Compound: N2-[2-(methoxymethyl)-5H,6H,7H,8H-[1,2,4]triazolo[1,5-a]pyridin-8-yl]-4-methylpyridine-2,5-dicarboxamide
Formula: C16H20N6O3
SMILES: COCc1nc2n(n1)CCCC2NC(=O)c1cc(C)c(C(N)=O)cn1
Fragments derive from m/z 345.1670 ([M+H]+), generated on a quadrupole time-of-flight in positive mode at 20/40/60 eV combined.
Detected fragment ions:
345.167 999
313.142 863
150.091 530
166.099 153
135.058 140
295.131 132
136.072 132
134.073 113
110.072 79
296.119 65
92.050 55
83.050 48
163.051 48
254.105 40
268.120 38
177.078 34
119.037 25
149.083 24
255.112 22
